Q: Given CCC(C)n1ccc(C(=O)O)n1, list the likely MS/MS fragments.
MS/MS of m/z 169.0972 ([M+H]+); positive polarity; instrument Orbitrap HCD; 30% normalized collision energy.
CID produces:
+++ (>30%): m/z 95.024 [C4H3N2O+] 113.035 [C4H5N2O2+]
++ (5-30%): m/z 57.070 [C4H9+] 169.097 [C8H13N2O2+] 151.087 [C8H11N2O+]
+ (<5%): m/z 109.015 41.039 [C3H5+] 123.092 [C7H11N2+]
